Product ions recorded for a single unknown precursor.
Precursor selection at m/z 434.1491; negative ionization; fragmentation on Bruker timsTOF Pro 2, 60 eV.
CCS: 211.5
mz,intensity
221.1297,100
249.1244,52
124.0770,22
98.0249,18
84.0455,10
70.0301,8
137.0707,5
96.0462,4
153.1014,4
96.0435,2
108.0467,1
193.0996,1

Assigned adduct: [M+HCOO]-. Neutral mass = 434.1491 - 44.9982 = 389.1509 Da.
Elemental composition C20H24ClN3O3 (+0.7 ppm, RDBE 10), picked from 106 formulas within 10 ppm.
Here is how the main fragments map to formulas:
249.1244 C13H17N2O3-, loss of C8H8ClNO2
221.1297 C12H17N2O2-, loss of C9H8ClNO3
137.0707 C7H9N2O-, loss of C14H16ClNO4
124.0770 C7H10NO-, loss of C14H15ClN2O4
98.0249 C4H4NO2-, loss of C17H21ClN2O3
84.0455 C4H6NO-, loss of C17H19ClN2O4
70.0301 C3H4NO-, loss of C18H21ClN2O4
Suggested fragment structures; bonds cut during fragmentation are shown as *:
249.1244 *C(=O)CC(*)C(=O)NC1CCN(C(=O)C2CC2)CC1
This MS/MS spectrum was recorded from c1c(Cl)cccc1N1CC(C(=O)NC2CCN(C(=O)C3CC3)CC2)CC1=O, which has the formula C20H24ClN3O3.
